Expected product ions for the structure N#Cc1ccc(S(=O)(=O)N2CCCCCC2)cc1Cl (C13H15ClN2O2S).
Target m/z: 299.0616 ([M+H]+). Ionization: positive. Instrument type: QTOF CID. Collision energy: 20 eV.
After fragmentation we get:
mz_array: [70.065, 83.086, 84.081, 98.097, 99.105, 199.957, 228.984, 299.062]
intensity_array: [28, 12, 10, 22, 100, 28, 70, 70]
